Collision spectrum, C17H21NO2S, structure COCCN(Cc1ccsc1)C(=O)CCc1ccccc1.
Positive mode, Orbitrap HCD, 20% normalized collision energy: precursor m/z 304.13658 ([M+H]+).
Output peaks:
|m/z|intensità %|
|---|---|
|76.07505|13|
|88.07500|4|
|97.00996|100|
|172.07851|4|
|176.10655|2|
|272.11041|9|
|304.13669|3|
